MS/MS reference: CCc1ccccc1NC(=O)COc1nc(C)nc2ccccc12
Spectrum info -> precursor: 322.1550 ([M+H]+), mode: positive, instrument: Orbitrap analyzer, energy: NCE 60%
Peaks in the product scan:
low [0-5%]: 79.0538 [C6H7+], 120.0439 [C7H6NO+], 201.0656 [C11H9N2O2+]
mid [5-30%]: 106.0647 [C7H8N+], 119.0726 [C8H9N+], 132.0440 [C8H6NO+], 134.0596 [C8H8NO+], 134.0960 [C9H12N+], 144.0440 [C9H6NO+], 162.0546 [C9H8NO2+]
high [30-100%]: 161.0706 [C9H9N2O+], 173.0707 [C10H9N2O+]
